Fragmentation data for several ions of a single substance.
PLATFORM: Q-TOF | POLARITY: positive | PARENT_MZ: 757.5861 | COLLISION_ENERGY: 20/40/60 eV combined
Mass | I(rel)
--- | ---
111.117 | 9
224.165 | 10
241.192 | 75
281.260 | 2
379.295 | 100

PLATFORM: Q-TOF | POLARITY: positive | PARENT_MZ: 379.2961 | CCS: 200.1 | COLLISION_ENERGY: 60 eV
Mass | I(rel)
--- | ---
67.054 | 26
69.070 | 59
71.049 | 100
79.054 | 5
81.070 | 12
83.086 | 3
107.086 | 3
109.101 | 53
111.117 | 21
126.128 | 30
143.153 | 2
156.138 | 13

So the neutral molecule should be 378.2894 from 757.5861 as [2M+H]+; 378.2888 from 379.2961 as [M+H]+.
FORMULA	C22H38N2O3
FRAGMENTS	from the [M+H]+ precursor, 126.128 C8H16N+; 109.101 C8H13+; 71.049 C4H7O+; 69.070 C5H9+; 67.054 C5H7+
SMILES	CCC1CCC(C(=O)NCC2CCC(CNC(=O)C3CCCO3)CC2)CC1
